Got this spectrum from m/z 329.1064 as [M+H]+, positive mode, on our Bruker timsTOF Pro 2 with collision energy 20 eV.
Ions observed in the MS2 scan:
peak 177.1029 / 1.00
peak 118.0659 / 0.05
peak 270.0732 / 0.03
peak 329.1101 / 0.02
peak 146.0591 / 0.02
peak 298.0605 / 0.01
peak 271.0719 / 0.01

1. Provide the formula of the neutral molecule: C16H16N4O2S
2. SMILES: CNC(=O)Cc1ccc(NCc2nc(-c3cccs3)no2)cc1
